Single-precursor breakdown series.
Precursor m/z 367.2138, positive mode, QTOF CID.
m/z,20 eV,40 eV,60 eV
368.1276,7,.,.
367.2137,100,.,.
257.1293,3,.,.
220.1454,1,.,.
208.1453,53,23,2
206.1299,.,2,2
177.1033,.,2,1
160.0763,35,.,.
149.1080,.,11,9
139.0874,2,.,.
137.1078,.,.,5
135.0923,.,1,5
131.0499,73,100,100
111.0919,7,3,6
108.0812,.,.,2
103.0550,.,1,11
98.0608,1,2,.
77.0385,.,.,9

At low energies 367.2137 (C21H27N4O2+) dominates the spectrum; 131.0499 (C9H7O+) does so at high energies.
adduct	[M+H]+
fragments	208.1453 C11H18N3O+, 160.0763 C10H10NO+, 149.1080 C9H13N2+, 131.0499 C9H7O+, 103.0550 C8H7+
formula	C21H26N4O2
smiles	Cc1nn(C)c(C)c1C1C(CNCc2cc3ccccc3o2)CC(=O)N1C
